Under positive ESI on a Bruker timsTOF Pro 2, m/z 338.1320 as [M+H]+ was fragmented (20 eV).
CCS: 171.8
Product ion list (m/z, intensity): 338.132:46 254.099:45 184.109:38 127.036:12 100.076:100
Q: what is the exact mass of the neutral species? 337.1238. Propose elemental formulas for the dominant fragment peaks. 254.099 C13H14F2NO2+; 127.036 C7H5F2+; 100.076 C5H10NO+. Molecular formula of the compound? C16H17F2N3O3. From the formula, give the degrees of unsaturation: 9. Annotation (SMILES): COC1CC(c2nc(C)no2)N(C(=O)Cc2cc(F)ccc2F)C1. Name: 2-(2,5-difluorophenyl)-1-[(2R,4R)-4-methoxy-2-(3-methyl-1,2,4-oxadiazol-5-yl)pyrrolidin-1-yl]ethan-1-one.
